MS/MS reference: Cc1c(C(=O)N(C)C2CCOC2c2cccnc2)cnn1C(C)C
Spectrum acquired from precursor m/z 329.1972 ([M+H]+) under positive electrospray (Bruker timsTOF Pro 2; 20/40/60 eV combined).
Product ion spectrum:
- s (30-100%): 329.1979,148.0767,109.0405
- m (5-30%): 151.0876,131.0513
- w (0-5%): 130.0660,80.0500,121.0657,103.0552,182.1301,179.1188
CCS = 186.6
